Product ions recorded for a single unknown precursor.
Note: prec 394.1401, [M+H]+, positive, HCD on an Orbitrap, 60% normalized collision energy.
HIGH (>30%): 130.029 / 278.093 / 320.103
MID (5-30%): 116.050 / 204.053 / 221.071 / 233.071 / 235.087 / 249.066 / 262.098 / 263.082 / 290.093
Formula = C21H19N3O5
Name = ethyl (4-(4-methyl-3-oxo-3,4-dihydro-2H-1,4-benzoxazin-6-yl)-1-oxo-2(1H)-phthalazinyl)acetate
Smiles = CCOC(=O)Cn1nc(-c2ccc3c(c2)N(C)C(=O)CO3)c2ccccc2c1=O
